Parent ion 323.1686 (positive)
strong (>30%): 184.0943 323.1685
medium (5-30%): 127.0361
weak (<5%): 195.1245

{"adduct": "[M+H]+", "neutral_mass": "322.1605", "formula": "C16H20F2N4O", "groups": "amide; tertiary amine; benzene ring; pyrazole; aryl fluoride", "smiles": "CCN(CC(=O)Nc1c(C)n[nH]c1C)Cc1c(F)cccc1F", "name": "2-{[(2,6-difluorophenyl)methyl](ethyl)amino}-N-(3,5-dimethyl-1H-pyrazol-4-yl)acetamide", "instrument": "Bruker timsTOF Pro 2", "collision_energy": "20 eV", "ccs": "170.4"}
